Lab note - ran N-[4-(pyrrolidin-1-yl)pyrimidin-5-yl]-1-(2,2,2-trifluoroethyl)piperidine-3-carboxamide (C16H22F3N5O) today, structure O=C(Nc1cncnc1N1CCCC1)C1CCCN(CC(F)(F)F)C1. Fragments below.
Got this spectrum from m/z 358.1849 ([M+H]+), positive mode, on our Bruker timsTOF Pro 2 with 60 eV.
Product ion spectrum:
mz,intensity
191.093,100
177.114,12
166.085,22
165.114,19
150.102,5
149.046,63
138.053,13
137.047,16
136.075,5
135.067,7
126.053,9
123.067,8
122.035,11
121.052,6
110.022,9
95.025,5
CCS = 176.9
